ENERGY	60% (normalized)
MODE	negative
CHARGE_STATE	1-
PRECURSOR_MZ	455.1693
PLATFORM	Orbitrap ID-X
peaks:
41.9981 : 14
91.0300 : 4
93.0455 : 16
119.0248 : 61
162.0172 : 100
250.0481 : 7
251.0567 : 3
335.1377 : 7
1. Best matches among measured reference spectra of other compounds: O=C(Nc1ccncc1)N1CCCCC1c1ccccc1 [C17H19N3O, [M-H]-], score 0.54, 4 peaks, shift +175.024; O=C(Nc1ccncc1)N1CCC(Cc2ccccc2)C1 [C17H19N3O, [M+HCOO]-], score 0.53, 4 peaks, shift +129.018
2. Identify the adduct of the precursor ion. [M-H]-
3. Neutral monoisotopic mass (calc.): 456.1773
4. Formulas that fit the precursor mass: C15H30Cl2N8O4 (-0.3 ppm), C20H28F4O7 (-1.2 ppm), C24H23F3N4O2 (-1.6 ppm), C17H29F5O8 (-3.7 ppm), C22H22F6N4 (+3.7 ppm); 123 CHNOPSFCl formulas within 5 ppm
5. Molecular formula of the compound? C24H23F3N4O2
6. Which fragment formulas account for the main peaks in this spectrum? 250.0481 C13H7F3NO-; 162.0172 C6H3F3NO-; 119.0248 C6H3N2O-; 93.0455 C5H5N2-; 41.9981 CNO-
7. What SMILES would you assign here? O=C(Nc1cccnc1)N1CCC(Cc2cccc(Oc3ccc(C(F)(F)F)cn3)c2)CC1
